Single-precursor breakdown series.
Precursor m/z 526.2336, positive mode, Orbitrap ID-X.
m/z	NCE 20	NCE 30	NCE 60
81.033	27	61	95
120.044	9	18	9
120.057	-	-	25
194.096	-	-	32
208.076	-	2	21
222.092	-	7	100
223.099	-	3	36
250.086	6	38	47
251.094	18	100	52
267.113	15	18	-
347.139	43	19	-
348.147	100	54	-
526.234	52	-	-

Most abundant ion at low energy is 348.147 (C21H20N2O3+); at high energy it is 222.092 (C15H12NO+).
ADDUCT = [M+H]+
FRAGMENTS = 348.147 C21H20N2O3+; 347.139 C21H19N2O3+; 267.113 C16H15N2O2+; 251.094 C16H13NO2+; 250.086 C16H12NO2+; 223.099 C15H13NO+; 222.092 C15H12NO+; 208.076 C14H10NO+
FORMULA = C31H31N3O5
CLASS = Organoheterocyclic compounds > Diazanaphthalenes > Benzodiazines
SMILES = COc1ccc(C2Nc3ccccc3C(=O)N2Cc2ccco2)cc1COc1c(C)cc(NC(C)=O)cc1C
